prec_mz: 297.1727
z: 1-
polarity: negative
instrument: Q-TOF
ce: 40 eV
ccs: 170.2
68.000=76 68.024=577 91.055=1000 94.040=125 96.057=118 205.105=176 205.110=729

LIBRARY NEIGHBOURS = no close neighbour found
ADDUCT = [M-H]-
CANDIDATE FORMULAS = C14H23FN4O2 (-1.8 ppm), C17H22N4O (+2.1 ppm), C16H27ClN2O (-4.1 ppm), C11H24F2N4O3 (-5.6 ppm); 17 CHNOPSFCl formulas within 10 ppm
FORMULA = C17H22N4O
FRAGMENTS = 205.110 C10H13N4O-, 96.057 C4H6N3-, 94.040 C4H4N3-, 91.055 C7H7-, 68.024 C2H2N3-
NEUTRAL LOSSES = C7H8 (toluene) to 205.110
SMILES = CC(C(=O)NC1(Cc2ccccc2)CCCC1)n1cncn1
